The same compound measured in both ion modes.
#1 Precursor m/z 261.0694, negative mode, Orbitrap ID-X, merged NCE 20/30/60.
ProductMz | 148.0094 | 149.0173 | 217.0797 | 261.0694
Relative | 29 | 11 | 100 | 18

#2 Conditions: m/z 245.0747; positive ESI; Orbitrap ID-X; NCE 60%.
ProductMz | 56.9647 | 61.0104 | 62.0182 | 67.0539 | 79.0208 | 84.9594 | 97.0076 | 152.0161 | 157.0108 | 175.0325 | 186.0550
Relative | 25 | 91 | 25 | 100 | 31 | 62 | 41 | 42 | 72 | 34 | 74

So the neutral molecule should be 262.0767 from 261.0694 as [M-H]-; 262.0780 from 245.0747 as [M+H-H2O]+.
{"formula": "C13H14N2O2S", "fragments": "from the [M+H-H2O]+ precursor, 175.0325 C9H7N2S+; 67.0539 C5H7+", "smiles": "C1(C(=O)O)CCCN(c2nc3ccccc3s2)C1"}
